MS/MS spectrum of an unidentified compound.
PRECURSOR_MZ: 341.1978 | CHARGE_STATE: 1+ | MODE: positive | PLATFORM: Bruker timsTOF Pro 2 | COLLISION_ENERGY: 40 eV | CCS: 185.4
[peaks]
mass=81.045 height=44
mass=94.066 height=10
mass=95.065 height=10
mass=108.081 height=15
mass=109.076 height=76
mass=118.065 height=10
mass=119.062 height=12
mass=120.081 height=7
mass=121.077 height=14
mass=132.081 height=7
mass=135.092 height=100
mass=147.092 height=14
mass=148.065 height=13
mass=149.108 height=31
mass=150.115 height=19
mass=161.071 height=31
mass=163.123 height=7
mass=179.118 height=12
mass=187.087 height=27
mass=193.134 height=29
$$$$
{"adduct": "[M+H]+", "neutral_mass": "340.1899", "fragments": "161.071 C9H9N2O+; 149.108 C9H13N2+; 135.092 C8H11N2+; 109.076 C6H9N2+; 81.045 C4H5N2+", "formula": "C19H24N4O2", "rdbe": "10", "groups": "aniline nitrogen, benzene ring, pyrazole", "smiles": "o1c(C)nc2ccc(NCC3CCCOC3c3ccnn3CC)cc12"}
